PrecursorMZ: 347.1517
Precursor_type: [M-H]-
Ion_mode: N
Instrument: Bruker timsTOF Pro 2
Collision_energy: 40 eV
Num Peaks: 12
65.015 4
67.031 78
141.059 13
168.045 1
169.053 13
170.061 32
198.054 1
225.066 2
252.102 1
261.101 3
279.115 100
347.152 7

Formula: C20H20N4O2
Smiles: O=C(c1ccc(-c2ccccc2)[nH]c1=O)N1CCCC(n2cccn2)C1
